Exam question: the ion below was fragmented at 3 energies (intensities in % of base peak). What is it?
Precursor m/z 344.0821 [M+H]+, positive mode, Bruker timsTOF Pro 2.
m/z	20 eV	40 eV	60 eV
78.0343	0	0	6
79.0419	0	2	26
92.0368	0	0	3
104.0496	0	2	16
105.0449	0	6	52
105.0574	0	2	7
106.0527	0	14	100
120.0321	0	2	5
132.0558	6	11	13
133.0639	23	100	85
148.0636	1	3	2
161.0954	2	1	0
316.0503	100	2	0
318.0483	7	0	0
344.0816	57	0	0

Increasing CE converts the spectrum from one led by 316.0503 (C13H10N5O3S+) to one led by 106.0527 (C6H6N2+).
Question: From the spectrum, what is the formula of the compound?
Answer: C15H13N5O3S
Question: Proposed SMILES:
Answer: CCc1noc2ncc(S(=O)(=O)Nc3ccc4cn[nH]c4c3)cc12
Question: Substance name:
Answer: 3-ethyl-N-(1H-indazol-6-yl)-[1,2]oxazolo[5,4-b]pyridine-5-sulfonamide
